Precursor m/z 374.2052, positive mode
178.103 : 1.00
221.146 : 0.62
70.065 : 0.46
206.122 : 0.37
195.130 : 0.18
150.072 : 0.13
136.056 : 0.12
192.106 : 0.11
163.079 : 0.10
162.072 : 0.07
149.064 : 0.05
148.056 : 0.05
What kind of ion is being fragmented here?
[M+H]+
Molecular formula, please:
C21H25F2N3O
Predicted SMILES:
CC(NC(=O)Cc1ccc(F)cc1)c1cc(F)ccc1N1CCN(C)CC1
Compound:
N-{1-[5-fluoro-2-(4-methylpiperazin-1-yl)phenyl]ethyl}-2-(4-fluorophenyl)acetamide
Which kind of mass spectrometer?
Bruker timsTOF Pro 2
Collision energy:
40 eV
Collision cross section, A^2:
184.6
